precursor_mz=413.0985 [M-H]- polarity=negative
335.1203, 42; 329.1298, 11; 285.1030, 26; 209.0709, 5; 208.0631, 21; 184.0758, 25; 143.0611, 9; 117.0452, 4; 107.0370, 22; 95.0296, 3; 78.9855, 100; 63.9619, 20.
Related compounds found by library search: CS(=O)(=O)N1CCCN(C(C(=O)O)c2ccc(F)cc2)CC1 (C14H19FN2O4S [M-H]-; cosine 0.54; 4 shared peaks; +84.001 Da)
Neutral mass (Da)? 414.1050
Formula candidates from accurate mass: C14H19FN8O2S2 (+0.3 ppm), C21H19FN2O4S (+2.0 ppm), C14H23ClF4O7 (-2.6 ppm); 116 CHNOPSFCl formulas within 5 ppm
What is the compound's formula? C21H19FN2O4S
Report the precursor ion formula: C21H18FN2O4S-
Record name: 2-[2-fluoro(methylsulfonyl)anilino]-N-(4-phenoxyphenyl)acetamide
Identify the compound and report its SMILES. CS(=O)(=O)N(CC(=O)Nc1ccc(Oc2ccccc2)cc1)c1ccccc1F
Instrument: Orbitrap ID-X
Which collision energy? NCE 15/20/60 merged
